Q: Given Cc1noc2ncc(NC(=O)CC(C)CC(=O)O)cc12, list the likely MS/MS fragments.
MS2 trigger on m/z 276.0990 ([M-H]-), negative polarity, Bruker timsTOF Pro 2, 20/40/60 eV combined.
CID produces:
MAJOR: 276.0994 160.0151 133.0282. MODERATE: 261.0756 258.0882 232.1091 217.0856 216.0777 190.0983 190.0626 174.0324.
CCS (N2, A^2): 164.8
